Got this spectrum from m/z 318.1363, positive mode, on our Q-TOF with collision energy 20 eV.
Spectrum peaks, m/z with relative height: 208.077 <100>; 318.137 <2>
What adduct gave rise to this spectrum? [M+H]+. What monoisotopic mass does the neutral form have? 317.1288. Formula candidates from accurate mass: C15H16FN5O2 (+0.7 ppm), C11H21F2NO7 (+1.3 ppm), C18H23NS2 (+5.8 ppm), C10H19N7O3S (+6.4 ppm); 40 CHNOPSFCl formulas within 10 ppm. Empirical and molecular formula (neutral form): C15H16FN5O2. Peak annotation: 208.077 C11H11FNO2+. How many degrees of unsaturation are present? 10. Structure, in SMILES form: c12cc(F)ccc1N(Cc1nnnn1C1CC1)CC(C(=O)O)C2.
